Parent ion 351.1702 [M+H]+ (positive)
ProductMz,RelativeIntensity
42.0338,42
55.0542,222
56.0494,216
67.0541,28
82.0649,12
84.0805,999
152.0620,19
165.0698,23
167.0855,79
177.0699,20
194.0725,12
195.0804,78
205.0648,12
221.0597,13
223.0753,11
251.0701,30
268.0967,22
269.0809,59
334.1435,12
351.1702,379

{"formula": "C21H22N2O3", "smiles": "COc1ccccc1-c1cccc2cc(C(=O)NC3CCNCC3)oc12", "instrument": "Orbitrap ID-X", "collision_energy": "merged NCE 20/30/60"}
